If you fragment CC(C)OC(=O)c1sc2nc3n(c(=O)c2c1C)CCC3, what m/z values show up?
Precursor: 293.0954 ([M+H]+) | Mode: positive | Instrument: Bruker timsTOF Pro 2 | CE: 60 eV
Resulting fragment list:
207.059 | 1.00 (C10H11N2OS+)
140.017 | 0.46
251.049 | 0.44 (C11H11N2O3S+)
152.017 | 0.42
196.007 | 0.35
205.044 | 0.35 (C10H9N2OS+)
184.007 | 0.26
124.023 | 0.24
110.006 | 0.23
112.022 | 0.21
151.034 | 0.16 (C7H7N2S+)
85.012 | 0.14
164.017 | 0.12
177.049 | 0.09 (C9H9N2S+)
164.053 | 0.09
Collision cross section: 167.7
